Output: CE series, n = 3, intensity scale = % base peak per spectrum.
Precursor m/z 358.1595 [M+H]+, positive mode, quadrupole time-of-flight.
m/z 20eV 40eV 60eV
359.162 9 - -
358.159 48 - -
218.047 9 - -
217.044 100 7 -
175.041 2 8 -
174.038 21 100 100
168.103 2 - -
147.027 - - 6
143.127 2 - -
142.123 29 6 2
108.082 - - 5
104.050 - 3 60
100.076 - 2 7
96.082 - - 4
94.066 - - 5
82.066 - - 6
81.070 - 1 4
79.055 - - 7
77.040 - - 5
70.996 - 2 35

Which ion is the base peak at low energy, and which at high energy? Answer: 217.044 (C11H9N2OS+) and 174.038 (C10H8NS+), respectively.
Major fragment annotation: 217.044 C11H9N2OS+, 174.038 C10H8NS+, 142.123 C8H16NO+, 104.050 C7H6N+. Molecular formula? C19H23N3O2S. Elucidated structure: CC1(C2CC2)CN(C(=O)NCc2csc(-c3ccccc3)n2)CCO1.
